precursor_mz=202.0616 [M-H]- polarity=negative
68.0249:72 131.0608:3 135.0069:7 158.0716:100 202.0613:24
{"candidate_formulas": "C7H13ClF3N (+0.1 ppm), C5H10ClN7 (+1.3 ppm), C10H9N3O2 (-3.0 ppm), C5H9F4N3O (+3.5 ppm)", "formula": "C10H9N3O2", "fragments": "158.0716 C9H8N3-, 68.0249 C2H2N3-", "groups": "carboxylic acid; benzene ring", "smiles": "O=C(O)c1cccc(Cn2cncn2)c1", "instrument": "Orbitrap ID-X", "collision_energy": "20% (normalized)"}
